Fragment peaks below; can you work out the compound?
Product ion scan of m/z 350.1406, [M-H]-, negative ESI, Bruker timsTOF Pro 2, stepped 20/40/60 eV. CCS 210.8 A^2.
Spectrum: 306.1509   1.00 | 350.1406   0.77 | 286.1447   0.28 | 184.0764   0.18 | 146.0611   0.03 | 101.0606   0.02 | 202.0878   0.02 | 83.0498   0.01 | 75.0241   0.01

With [M-H]- as the ion type, we get M = 350.1406 + 1.0073 = 351.1479.
formula_candidates=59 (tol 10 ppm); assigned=C18H22FNO5; error=-0.9 ppm; rdbe=8
Fragment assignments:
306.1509 C17H21FNO3-, loss of carbon dioxide (CO2)
286.1447 C17H20NO3-, loss of CHFO2
184.0764 C12H10NO-, loss of C6H11FO4
Record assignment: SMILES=O=C(O)c1ccc(C(=O)N2CCC(OCC3CCOC3)CC2)c(F)c1; formula=C18H22FNO5
Stereochemistry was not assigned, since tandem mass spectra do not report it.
